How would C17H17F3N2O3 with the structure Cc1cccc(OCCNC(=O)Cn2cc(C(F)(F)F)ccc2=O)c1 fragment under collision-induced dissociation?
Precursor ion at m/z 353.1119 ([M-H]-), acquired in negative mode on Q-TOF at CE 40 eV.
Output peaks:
**30-100%** 107.0501
**5-30%** 128.0326; 156.0300
